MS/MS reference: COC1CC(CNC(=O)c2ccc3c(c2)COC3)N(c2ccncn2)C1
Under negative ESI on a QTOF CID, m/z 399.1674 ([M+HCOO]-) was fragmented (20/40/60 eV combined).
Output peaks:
dominant (over 30%): 353.163, 321.136. intermediate (5 to 30%): 162.056, 146.073, 94.041. minor (up to 5%): 188.071.
